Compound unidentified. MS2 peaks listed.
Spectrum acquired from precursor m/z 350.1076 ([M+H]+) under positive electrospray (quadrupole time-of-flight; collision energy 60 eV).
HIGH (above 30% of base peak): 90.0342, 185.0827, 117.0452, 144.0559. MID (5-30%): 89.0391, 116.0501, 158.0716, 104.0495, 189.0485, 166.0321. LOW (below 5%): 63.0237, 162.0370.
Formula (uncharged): C18H15N5OS. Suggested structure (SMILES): c1(C)nc(Oc2ccc(-n3cncn3)cc2)c2c3c(sc2n1)CCC3.
